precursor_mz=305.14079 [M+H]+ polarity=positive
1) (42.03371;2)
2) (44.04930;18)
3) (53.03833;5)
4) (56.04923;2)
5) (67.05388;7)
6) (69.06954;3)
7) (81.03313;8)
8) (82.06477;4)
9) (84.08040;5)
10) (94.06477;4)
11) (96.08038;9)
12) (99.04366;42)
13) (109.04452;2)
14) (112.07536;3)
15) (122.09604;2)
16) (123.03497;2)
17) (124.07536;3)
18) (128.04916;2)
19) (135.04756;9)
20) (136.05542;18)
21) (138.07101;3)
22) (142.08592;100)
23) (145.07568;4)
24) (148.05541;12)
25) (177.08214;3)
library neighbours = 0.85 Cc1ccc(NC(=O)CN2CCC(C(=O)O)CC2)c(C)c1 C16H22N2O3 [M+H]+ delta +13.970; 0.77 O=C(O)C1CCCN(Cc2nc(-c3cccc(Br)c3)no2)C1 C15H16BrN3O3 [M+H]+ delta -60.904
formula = C15H17FN4O2
diagnostic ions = 84.08040 = tetrahydropyridinium (piperidine type)
groups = carboxylic acid, tertiary amine, benzene ring, piperidine, aryl fluoride
smiles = O=C(O)C1CCN(Cc2cnnn2-c2ccccc2F)CC1
instrument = Orbitrap ID-X
collision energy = 60% (normalized)
